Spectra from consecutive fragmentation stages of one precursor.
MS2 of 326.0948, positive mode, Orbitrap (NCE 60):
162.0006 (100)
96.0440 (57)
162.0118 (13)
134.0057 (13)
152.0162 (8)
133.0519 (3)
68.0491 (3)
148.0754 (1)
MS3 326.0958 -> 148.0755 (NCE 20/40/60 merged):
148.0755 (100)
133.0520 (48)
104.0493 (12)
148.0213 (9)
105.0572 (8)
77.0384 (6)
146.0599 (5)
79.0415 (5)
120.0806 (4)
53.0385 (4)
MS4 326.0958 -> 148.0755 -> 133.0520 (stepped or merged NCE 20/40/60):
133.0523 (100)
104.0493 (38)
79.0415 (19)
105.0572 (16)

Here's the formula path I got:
C17H16N3O2S+ -(C8H6N2OS)-> C9H10NO+ -(CH3)-> C8H7NO+
- Which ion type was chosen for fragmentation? [M+H]+
- Formula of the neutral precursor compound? C17H15N3O2S
- Structure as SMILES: O=C(c1ccc2ncsc2c1)N1CC(COc2cccnc2)C1
